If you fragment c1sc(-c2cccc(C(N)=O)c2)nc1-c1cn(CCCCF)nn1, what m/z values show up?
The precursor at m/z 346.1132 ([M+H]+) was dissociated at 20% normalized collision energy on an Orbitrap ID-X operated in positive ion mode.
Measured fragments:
s (above 30% of base peak)	172.059, 205.043 [C10H9N2OS+], 244.054, 298.101, 318.107, 319.091, 346.113 [C16H17FN5OS+]
m (5-30%)	152.053, 217.043, 227.027, 231.059, 270.070, 281.074, 289.080, 299.085 [C14H13N5OS+], 301.080
